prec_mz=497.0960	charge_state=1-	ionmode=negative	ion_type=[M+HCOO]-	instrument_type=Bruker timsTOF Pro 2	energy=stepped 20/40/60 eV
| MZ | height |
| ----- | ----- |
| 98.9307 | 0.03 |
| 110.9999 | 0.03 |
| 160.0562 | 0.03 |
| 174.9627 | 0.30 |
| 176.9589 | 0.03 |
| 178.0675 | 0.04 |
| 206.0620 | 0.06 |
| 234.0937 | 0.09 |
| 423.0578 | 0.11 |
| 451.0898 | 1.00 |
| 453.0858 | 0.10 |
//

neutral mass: 452.0973
formula: C21H22ClFN2O4S
fragments: 451.0898 C21H21ClFN2O4S-, 234.0937 C13H13FNO2-, 206.0620 C11H9FNO2-, 178.0675 C10H9FNO-, 174.9627 C6H4ClO2S-
neutral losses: CH2O2 (formic acid from the adduct) to 451.0898
smiles: O=C(NC1(c2ccc(F)cc2)CCC1)C1CN(S(=O)(=O)c2ccccc2Cl)CCO1
